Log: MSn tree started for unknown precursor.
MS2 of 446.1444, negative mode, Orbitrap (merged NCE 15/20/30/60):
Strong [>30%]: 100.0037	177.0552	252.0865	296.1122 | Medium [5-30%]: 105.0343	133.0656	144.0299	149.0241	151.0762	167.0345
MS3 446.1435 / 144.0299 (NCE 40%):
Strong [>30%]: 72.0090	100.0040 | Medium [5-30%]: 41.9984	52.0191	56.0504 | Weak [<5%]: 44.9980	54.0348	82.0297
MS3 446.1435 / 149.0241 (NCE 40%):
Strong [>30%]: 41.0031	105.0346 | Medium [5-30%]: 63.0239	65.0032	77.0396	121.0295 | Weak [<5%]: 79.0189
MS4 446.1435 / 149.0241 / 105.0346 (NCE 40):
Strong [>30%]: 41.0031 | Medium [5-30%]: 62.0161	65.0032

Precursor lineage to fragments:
C22H24NO9-, minus C17H18O5 gives C5H6NO4-
C22H24NO9-, minus C14H19NO6 gives C8H5O3-, minus CO2 gives C7H5O-
{"adduct": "[M-H]-", "formula": "C22H25NO9", "smiles": "Cc1cc(OC(=O)c2c(C)c(C)c(O)c(C)c2O)cc(O)c1C(=O)NC(C(=O)O)C(C)O", "name": "2-[[4-(2,4-dihydroxy-3,5,6-trimethylbenzoyl)oxy-2-hydroxy-6-methylbenzoyl]amino]-3-hydroxybutanoic acid"}
